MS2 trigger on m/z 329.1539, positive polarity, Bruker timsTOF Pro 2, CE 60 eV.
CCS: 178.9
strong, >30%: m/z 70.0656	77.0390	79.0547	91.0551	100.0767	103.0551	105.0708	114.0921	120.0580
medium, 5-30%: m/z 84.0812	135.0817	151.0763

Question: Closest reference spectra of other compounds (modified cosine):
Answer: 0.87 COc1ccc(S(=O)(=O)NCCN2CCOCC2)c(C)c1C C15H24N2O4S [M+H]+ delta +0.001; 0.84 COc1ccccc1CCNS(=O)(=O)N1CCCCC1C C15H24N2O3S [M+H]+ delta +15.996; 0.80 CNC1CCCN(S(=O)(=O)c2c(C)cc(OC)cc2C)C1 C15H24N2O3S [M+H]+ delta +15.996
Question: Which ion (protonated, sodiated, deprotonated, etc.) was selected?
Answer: [M+H]+
Question: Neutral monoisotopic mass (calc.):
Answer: 328.1457
Question: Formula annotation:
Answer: C15H24N2O4S
Question: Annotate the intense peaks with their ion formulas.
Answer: 120.0580 C8H8O+, 114.0921 C6H12NO+, 105.0708 C8H9+, 103.0551 C8H7+, 100.0767 C5H10NO+, 91.0551 C7H7+, 79.0547 C6H7+, 77.0390 C6H5+
Question: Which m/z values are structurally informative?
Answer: 100.0767 = methylene-morpholinium; 91.0551 = benzyl/tropylium; 77.0390 = phenyl
Question: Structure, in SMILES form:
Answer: CCc1cc(S(=O)(=O)NCCN2CCOCC2)ccc1OC
Question: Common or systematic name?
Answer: 3-ethyl-4-methoxy-N-[2-(morpholin-4-yl)ethyl]benzene-1-sulfonamide
